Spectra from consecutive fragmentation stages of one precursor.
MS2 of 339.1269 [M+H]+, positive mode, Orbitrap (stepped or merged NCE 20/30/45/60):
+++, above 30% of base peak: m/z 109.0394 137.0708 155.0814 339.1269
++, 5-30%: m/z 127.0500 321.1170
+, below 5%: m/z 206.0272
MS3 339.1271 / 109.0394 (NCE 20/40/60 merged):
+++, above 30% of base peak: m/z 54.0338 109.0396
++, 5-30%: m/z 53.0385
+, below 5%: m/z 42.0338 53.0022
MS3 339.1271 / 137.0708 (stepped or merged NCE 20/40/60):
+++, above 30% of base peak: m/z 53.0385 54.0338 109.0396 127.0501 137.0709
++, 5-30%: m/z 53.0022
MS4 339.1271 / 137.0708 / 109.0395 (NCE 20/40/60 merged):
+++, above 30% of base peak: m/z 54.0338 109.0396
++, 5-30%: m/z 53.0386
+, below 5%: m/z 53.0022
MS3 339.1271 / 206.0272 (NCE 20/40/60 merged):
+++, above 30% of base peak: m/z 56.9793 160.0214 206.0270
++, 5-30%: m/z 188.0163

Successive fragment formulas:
C18H19N4OS+, minus C13H14N2S gives C5H5N2O+
C18H19N4OS+, minus C11H10N2S gives C7H9N2O+, minus C2H4 gives C5H5N2O+
C18H19N4OS+, minus C10H13 gives C8H6N4OS+
Formula: C18H18N4OS
Smiles: CCn1nc(C(=O)Nc2nc3c(s2)CCc2ccccc2-3)cc1C
